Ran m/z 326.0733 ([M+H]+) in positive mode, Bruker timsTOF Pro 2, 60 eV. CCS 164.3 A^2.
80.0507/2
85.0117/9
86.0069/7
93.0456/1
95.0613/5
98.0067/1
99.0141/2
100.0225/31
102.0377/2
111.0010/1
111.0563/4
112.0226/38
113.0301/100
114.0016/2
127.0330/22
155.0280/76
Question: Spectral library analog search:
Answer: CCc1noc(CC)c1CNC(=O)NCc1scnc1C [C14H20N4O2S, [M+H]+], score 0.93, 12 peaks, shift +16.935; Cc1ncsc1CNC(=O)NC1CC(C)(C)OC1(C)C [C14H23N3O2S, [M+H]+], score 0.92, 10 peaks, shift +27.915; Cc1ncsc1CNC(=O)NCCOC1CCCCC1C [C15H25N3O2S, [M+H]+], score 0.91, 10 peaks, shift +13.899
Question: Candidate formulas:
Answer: C10H14F6NO2P (-1.9 ppm), C14H16ClN3O2S (+2.6 ppm), C13H18Cl2FNO3 (+3.8 ppm), C8H18ClF2N3O4S (-4.4 ppm), C12H12FN5O3S (+4.7 ppm); 82 CHNOPSFCl formulas within 10 ppm
Question: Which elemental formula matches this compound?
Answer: C14H16ClN3O2S
Question: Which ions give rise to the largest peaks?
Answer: 155.0280 C6H7N2OS+; 113.0301 C5H7NS+; 112.0226 C5H6NS+
Question: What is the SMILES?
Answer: Cc1ncsc1CNC(=O)NCCOc1ccc(Cl)cc1
